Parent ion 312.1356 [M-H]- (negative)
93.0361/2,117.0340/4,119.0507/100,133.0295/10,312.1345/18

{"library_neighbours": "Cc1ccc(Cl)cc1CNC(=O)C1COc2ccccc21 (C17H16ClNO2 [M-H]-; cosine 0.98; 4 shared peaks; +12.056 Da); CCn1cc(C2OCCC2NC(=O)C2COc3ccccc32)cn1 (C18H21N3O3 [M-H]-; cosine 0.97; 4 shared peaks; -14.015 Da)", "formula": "C17H19N3O3", "smiles": "C1CC(NC(=O)C2COc3ccccc32)C(c2cnn(C)c2)O1", "instrument": "Bruker timsTOF Pro 2", "collision_energy": "20/40/60 eV combined", "ccs": "175.8"}
